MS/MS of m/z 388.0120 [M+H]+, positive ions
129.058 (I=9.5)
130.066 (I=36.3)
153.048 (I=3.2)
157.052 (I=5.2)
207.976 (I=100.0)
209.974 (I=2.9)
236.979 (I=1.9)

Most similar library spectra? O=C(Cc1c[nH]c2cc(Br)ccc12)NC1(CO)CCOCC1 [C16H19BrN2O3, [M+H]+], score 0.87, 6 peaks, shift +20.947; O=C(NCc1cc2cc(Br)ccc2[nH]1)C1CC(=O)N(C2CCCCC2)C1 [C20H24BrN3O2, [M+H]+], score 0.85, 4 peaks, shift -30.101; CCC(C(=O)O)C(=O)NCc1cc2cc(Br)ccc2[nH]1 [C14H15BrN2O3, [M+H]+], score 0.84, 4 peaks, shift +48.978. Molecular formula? C17H14BrN3OS. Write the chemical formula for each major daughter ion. 207.976 C9H7BrN+, 157.052 C10H7NO+, 153.048 C7H9N2S+, 130.066 C9H8N+, 129.058 C9H7N+. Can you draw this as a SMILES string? CCc1cc(C#N)c(NC(=O)Cc2c[nH]c3cc(Br)ccc23)s1. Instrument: Bruker timsTOF Pro 2. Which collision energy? 40 eV. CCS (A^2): 186.0.
